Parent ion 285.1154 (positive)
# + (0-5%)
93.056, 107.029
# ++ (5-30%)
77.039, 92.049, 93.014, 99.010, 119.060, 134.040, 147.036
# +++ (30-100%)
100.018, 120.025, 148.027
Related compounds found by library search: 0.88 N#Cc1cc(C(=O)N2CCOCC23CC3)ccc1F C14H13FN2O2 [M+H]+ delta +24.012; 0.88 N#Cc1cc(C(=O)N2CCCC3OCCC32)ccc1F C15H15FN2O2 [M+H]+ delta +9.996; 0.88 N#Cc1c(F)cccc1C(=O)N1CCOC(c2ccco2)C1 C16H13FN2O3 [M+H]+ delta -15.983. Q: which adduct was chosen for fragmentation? [M+H]+. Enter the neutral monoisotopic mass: 284.1073. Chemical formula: C15H13FN4O. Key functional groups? amide; nitrile; benzene ring; pyrazole; aryl fluoride. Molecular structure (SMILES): C1CC1c1n[nH]c(NC(=O)c2ccc(F)c(C#N)c2)c1C. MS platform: Bruker timsTOF Pro 2. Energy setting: 60 eV. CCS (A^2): 171.7.
